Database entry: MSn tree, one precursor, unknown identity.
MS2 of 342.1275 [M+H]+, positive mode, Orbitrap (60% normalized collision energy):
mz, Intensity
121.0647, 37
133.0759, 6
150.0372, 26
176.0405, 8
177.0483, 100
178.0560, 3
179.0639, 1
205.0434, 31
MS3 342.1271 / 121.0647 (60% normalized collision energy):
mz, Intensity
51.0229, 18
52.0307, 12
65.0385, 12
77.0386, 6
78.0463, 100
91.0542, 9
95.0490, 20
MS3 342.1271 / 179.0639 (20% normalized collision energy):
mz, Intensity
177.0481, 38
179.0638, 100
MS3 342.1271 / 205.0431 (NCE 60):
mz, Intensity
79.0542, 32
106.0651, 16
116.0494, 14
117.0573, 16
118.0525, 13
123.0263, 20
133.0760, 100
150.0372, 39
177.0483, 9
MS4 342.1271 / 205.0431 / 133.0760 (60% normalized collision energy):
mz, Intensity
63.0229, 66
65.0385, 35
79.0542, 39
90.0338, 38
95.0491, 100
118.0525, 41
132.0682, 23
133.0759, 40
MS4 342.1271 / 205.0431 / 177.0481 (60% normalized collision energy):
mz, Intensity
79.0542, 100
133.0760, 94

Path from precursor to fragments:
C18H20N3O2S+, minus C10H11N3OS gives C8H9O+
C18H20N3O2S+, minus C9H9NO2 gives C9H11N2S+
C18H20N3O2S+, minus C8H11NO gives C10H9N2OS+, minus CO gives C9H9N2S+
Question: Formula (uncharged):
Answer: C18H19N3O2S
Question: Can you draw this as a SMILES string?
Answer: n1c(C)cc(C)c2c(N)c(C(=O)NCc3ccc(OC)cc3)sc12
